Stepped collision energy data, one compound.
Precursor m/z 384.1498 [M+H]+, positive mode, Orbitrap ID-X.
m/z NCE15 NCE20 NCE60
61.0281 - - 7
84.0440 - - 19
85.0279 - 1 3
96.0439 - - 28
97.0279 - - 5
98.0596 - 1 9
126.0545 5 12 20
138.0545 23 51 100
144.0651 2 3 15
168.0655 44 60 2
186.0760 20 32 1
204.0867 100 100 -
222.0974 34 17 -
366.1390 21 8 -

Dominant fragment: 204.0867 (C8H14NO5+) at low energy, 138.0545 (C7H8NO2+) at high energy.
FRAGMENTS	366.1390 C14H24NO10+; 222.0974 C8H16NO6+; 204.0867 C8H14NO5+; 186.0760 C8H12NO4+; 168.0655 C8H10NO3+; 144.0651 C6H10NO3+; 138.0545 C7H8NO2+; 126.0545 C6H8NO2+
FORMULA	C14H25NO11
NAME	N-acetyllactosamine
SMILES	CC(=O)NC1C(O)OC(CO)C(OC2OC(CO)C(O)C(O)C2O)C1O
